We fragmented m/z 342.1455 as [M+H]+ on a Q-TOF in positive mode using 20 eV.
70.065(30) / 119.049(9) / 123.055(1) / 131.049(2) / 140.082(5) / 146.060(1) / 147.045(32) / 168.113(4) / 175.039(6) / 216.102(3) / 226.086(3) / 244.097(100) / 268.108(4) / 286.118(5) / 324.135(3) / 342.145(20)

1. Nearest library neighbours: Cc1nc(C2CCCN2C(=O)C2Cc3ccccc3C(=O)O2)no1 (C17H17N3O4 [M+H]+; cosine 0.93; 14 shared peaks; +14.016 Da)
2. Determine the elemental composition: C18H19N3O4
3. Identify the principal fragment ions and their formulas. 286.118 C15H16N3O3+; 268.108 C15H14N3O2+; 244.097 C14H14NO3+; 175.039 C10H7O3+; 147.045 C9H7O2+; 140.082 C6H10N3O+; 119.049 C8H7O+; 70.065 C4H8N+
4. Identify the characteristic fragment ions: 70.065 = pyrrolinium (proline/pyrrolidine immonium)
5. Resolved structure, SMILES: CCc1nc(C2CCCN2C(=O)C2Cc3ccccc3C(=O)O2)no1
6. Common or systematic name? 3-[2-(5-ethyl-1,2,4-oxadiazol-3-yl)pyrrolidine-1-carbonyl]-3,4-dihydro-1H-2-benzopyran-1-one
